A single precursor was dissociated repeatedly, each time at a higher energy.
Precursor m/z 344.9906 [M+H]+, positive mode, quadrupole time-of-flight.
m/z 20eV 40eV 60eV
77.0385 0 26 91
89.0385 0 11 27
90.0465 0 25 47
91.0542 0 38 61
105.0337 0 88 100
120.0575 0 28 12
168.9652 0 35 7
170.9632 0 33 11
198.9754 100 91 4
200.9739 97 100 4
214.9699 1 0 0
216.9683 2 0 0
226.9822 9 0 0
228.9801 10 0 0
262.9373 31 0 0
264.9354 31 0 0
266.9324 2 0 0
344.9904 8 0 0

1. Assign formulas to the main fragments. 262.9373 C8H8BrO3S+, 198.9754 C8H8BrO+, 168.9652 C7H6Br+, 120.0575 C8H8O+, 91.0542 C7H7+, 90.0465 C7H6+, 89.0385 C7H5+, 77.0385 C6H5+
2. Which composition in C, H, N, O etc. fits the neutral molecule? C12H13BrN2O3S
3. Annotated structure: COc1cc(S(=O)(=O)n2ccc(C)n2)c(C)cc1Br
4. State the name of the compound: 1-(4-bromo-5-methoxy-2-methylbenzenesulfonyl)-3-methyl-1H-pyrazole
